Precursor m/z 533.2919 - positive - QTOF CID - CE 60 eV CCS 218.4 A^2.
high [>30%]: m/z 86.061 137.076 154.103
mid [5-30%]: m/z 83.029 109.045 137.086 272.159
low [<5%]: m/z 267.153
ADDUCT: [2M+H]+
NEUTRAL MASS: 266.1431
FORMULA: C14H19FN2O2
DIAGNOSTIC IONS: 109.045 = fluorobenzyl
SMILES: CC(Cc1ccccc1F)NC(=O)C1CC(O)CN1
